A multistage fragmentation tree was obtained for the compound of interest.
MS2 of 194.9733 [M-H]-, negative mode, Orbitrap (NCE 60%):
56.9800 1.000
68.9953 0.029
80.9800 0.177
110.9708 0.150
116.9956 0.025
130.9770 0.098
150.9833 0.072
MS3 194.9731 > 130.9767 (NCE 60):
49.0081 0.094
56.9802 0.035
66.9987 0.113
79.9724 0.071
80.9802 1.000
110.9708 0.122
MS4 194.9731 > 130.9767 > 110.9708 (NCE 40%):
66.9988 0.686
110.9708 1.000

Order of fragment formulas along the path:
C6H2F3O2S- -(CHFO2)-> C5HF2S- -(FH)-> C5FS-
Formula: C6H3F3O2S
Smiles: O=C(O)c1ccc(C(F)(F)F)s1
Name: 5-(trifluoromethyl)thiophene-2-carboxylic acid
